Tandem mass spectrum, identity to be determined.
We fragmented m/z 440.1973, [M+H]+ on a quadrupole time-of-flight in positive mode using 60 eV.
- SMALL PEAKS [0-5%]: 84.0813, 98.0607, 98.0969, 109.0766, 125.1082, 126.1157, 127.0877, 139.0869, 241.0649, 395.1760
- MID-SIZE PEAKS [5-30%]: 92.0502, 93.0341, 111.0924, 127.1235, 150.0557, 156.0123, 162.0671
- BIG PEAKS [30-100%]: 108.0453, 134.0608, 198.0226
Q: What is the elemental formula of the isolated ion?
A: C19H30N5O5S+
Q: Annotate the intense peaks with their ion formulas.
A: 198.0226 C8H8NO3S+, 134.0608 C8H8NO+, 127.1235 C7H15N2+, 108.0453 C6H6NO+, 93.0341 C6H5O+
Q: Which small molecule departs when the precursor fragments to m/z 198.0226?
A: C11H22N4O2
Q: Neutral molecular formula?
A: C19H29N5O5S
Q: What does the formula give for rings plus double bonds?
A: 8
Q: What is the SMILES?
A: CC(=O)Nc1ccc(S(=O)(=O)N(C)CC(=O)N2CCN(C(C)(C)C(N)=O)CC2)cc1
